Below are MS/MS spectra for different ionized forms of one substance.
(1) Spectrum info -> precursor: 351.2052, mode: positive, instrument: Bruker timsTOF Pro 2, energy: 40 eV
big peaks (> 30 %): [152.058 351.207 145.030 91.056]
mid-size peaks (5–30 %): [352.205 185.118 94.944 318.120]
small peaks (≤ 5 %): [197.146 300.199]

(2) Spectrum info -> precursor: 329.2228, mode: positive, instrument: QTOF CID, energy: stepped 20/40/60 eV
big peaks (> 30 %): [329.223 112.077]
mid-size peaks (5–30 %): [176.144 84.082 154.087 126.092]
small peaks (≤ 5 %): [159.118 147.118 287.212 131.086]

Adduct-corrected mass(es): 328.2160 from 351.2052 as [M+Na]+; 328.2155 from 329.2228 as [M+H]+.
{"formula": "C20H28N2O2", "fragments": "from the [M+Na]+ precursor, 185.118 C11H16NNa+; 152.058 C7H8N2O2+; 91.056 C7H7+", "smiles": "O=C(C1CCCN(C(C)=O)C1)N1CCc2c(cccc2C(C)C)C1", "name": "1-{3-[5-(propan-2-yl)-1,2,3,4-tetrahydroisoquinoline-2-carbonyl]piperidin-1-yl}ethan-1-one"}
